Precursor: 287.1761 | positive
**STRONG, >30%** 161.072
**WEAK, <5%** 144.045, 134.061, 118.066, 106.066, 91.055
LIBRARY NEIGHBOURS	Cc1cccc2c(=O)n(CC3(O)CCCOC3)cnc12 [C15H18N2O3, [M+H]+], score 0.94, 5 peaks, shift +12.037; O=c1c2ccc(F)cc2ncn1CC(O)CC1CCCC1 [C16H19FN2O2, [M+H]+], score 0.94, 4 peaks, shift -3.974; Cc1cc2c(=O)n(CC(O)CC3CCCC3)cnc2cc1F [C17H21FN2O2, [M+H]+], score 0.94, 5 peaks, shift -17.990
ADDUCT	[M+H]+
FORMULA	C17H22N2O2
SMILES	n1cn(CC(O)CC2CCCC2)c(=O)c2cc(C)ccc12
INSTRUMENT	Bruker timsTOF Pro 2
COLLISION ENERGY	40 eV
CCS	173.5
